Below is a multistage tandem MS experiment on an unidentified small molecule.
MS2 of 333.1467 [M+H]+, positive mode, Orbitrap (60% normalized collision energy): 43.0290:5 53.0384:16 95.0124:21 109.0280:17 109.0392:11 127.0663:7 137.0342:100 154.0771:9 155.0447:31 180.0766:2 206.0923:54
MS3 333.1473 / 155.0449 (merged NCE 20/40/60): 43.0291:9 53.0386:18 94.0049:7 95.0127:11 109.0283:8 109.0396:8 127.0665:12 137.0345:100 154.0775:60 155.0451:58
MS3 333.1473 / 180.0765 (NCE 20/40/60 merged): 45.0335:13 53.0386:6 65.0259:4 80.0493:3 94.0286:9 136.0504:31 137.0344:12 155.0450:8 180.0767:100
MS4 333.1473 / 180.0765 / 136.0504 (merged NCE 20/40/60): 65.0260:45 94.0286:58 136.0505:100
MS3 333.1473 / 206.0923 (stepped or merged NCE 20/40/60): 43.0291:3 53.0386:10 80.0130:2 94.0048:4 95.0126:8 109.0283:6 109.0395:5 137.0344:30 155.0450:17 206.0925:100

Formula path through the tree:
C15H18FN6O2+, minus C7H8FN3 gives C8H10N3O2+, minus C2H4O gives C6H6N3O+
C15H18FN6O2+, minus C5H6FN3 gives C10H12N3O2+
{"formula": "C15H17FN6O2", "smiles": "Cc1ncnc(N2CCN(C(=O)c3ccc(=O)n(C)n3)CC2)c1F"}
